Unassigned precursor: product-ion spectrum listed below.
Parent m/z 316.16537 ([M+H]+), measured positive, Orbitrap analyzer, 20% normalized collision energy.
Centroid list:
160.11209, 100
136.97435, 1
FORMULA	C17H21N3O3
SMILES	CN(Cc1nc(C(=O)O)co1)C1CCCN(c2ccccc2)C1
